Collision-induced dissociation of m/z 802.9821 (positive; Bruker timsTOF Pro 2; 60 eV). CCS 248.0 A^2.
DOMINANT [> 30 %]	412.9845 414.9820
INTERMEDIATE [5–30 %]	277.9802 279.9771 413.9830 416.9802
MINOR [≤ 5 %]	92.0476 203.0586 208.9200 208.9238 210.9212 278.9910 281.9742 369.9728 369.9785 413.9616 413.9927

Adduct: [2M+Na]+
Formula: C13H12Cl2N4O4S
Rdbe: 9
Smiles: NC(=O)c1noc(C2CCCN2S(=O)(=O)c2c(Cl)cccc2Cl)n1
